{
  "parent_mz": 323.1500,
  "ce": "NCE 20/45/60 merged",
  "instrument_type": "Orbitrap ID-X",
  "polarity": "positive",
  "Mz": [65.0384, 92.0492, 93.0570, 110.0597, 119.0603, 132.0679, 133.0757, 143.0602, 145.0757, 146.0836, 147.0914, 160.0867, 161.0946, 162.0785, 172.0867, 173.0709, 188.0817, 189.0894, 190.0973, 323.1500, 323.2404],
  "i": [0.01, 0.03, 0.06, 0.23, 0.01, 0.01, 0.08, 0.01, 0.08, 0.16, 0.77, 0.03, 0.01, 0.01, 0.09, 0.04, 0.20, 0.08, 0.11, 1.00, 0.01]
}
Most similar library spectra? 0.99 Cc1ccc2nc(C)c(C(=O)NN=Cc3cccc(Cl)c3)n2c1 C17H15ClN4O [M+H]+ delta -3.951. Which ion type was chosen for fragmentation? [M+H]+. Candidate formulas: C18H18N4O2 (-0.8 ppm), C9H20FN8O2P (-1.1 ppm), C10H22N6O4S (+1.2 ppm), C11H18N10S (-2.9 ppm), C13H21F3N4S (-3.7 ppm); 20 CHNOPSFCl formulas within 5 ppm. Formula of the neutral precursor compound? C18H18N4O2. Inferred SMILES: COc1ccccc1C=NNC(=O)c1c(C)nc2ccc(C)cn12.
